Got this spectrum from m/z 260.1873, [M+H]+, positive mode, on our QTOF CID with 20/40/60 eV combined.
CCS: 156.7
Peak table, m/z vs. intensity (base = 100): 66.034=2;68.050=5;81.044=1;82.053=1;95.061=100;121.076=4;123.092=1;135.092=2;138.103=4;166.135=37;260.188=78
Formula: C14H21N5
Groups: tertiary amine, imidazole, pyrazole
Smiles: Cc1n[nH]cc1CN(C)CC1CCc2nccn2C1
